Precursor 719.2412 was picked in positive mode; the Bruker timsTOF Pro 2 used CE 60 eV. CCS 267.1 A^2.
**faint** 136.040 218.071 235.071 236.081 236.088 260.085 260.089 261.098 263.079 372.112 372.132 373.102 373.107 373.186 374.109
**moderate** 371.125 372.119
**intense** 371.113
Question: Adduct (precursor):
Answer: [2M+Na]+
Question: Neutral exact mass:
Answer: 348.1256
Question: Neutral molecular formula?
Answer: C16H20N4O3S
Question: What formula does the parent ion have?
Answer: C32H40N8NaO6S2+
Question: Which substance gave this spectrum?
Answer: 2-acetamido-N-[2-(morpholin-4-yl)-1,3-benzothiazol-6-yl]propanamide
Question: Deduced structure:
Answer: CC(=O)NC(C)C(=O)Nc1ccc2nc(N3CCOCC3)sc2c1
